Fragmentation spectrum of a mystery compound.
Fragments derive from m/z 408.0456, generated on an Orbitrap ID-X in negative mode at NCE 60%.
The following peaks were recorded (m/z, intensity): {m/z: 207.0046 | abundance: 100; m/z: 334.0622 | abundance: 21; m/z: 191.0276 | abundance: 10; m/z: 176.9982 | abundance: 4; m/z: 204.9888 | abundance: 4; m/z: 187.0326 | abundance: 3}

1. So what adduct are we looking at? [M-H]-
2. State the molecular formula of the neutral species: C18H14F3N3OS2
3. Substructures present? amide, thioether, benzene ring, thiophene, pyrimidine, trifluoromethyl
4. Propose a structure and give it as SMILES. O=C(CSc1ncnc2sc3c(c12)CCC3)Nc1cccc(C(F)(F)F)c1
